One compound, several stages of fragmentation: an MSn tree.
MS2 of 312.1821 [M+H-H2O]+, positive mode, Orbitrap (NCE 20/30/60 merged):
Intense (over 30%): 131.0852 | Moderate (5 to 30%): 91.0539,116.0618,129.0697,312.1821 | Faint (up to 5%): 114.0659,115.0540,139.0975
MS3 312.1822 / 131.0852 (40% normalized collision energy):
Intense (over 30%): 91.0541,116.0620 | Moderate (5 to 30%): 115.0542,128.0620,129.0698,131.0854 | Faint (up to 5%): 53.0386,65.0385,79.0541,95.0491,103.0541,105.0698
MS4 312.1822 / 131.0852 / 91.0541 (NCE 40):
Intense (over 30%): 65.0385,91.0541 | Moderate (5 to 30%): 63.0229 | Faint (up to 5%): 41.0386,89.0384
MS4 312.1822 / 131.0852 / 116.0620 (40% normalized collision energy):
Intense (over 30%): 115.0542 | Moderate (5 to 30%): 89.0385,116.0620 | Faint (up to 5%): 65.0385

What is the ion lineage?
C17H22N5O+, minus C7H11N5O gives C10H11+, minus C3H4 gives C7H7+
C17H22N5O+, minus C7H11N5O gives C10H11+, minus CH3 gives C9H8+
{"formula": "C17H23N5O2", "smiles": "Cc1nc2n(n1)CCN(C(=O)NCc1ccc(C(C)(C)O)cc1)C2"}
